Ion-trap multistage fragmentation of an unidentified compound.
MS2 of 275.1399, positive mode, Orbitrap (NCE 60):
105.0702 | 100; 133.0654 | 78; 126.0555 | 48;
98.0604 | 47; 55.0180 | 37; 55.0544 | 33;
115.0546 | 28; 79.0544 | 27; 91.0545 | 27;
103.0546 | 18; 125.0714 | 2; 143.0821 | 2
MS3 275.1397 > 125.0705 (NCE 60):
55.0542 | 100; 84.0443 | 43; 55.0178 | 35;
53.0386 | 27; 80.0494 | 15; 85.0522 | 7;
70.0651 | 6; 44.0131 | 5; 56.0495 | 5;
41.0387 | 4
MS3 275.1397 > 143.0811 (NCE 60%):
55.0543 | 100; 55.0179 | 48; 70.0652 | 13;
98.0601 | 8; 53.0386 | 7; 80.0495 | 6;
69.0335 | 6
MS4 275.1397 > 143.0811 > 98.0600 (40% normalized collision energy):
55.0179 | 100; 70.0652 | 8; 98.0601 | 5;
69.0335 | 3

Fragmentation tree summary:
C15H19N2O3+ -(C9H10O2)-> C6H9N2O+
C15H19N2O3+ -(C9H8O)-> C6H11N2O2+ -(CH3NO)-> C5H8NO+
Adduct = [M+H]+
Formula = C15H18N2O3
Smiles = C1CC(C(=O)NC2c3ccccc3CC2O)CC(=O)N1
